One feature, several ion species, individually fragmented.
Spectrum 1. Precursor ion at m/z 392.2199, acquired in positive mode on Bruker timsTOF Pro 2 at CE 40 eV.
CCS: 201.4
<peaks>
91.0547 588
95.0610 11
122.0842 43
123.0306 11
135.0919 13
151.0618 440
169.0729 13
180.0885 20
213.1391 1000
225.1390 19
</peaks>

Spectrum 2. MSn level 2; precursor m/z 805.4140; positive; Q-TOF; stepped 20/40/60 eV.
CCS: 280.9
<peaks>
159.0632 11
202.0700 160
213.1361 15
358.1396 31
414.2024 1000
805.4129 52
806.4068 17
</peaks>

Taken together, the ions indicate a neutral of 391.2126 from 392.2199 as [M+H]+; 391.2124 from 805.4140 as [2M+Na]+.
formula: C21H25N7O
fragments: from the [M+H]+ precursor, 213.1391 C14H17N2+; 151.0618 C6H7N4O+; 122.0842 C7H10N2+; 91.0547 C7H7+
smiles: CC1(C)CN(C(=O)c2nc3n(n2)CCCN3)C1c1nccn1Cc1ccccc1
